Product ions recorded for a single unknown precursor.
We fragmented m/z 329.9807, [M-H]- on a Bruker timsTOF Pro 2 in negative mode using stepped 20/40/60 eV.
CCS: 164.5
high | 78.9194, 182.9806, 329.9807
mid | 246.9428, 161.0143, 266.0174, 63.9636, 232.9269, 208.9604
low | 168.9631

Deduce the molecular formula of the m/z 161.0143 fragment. C5H7NO3S-. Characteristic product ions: 78.9194 = bromide. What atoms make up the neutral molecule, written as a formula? C12H14BrNO3S. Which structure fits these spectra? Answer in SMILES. C=CCNC(=O)CS(=O)(=O)Cc1ccc(Br)cc1.
